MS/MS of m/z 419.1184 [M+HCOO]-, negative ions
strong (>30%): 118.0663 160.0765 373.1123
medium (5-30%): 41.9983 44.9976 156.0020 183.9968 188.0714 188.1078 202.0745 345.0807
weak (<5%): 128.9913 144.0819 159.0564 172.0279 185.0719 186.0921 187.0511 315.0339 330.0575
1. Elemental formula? C20H20ClFN2O2
2. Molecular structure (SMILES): CC(=O)Nc1ccc(C2(C(=O)NCc3ccc(F)c(Cl)c3)CCC2)cc1
3. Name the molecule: N-[(3-CHLORO-4-FLUOROPHENYL)METHYL]-1-(4-ACETAMIDOPHENYL)CYCLOBUTANE-1-CARBOXAMIDE
4. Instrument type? Orbitrap ID-X, MSn scans merged into one pseudo-MS2
5. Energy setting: merged NCE 15/20/40/60
